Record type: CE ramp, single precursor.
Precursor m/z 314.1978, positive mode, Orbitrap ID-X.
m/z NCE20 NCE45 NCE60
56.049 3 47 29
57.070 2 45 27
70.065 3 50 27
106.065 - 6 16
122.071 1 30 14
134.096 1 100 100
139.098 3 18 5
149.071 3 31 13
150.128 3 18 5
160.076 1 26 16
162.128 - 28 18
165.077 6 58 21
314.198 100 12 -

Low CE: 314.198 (C17H24N5O+) most intense. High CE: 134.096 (C9H12N+) most intense.
{"adduct": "[M+H]+", "fragments": "165.077 C7H9N4O+; 160.076 C10H10NO+; 150.128 C10H16N+; 149.071 C8H9N2O+; 139.098 C6H11N4+; 134.096 C9H12N+; 122.071 C6H8N3+; 70.065 C4H8N+", "formula": "C17H23N5O", "smiles": "c1cnnn1CC1CN(C(=O)Nc2ccc(C(C)(C)C)cc2)C1"}
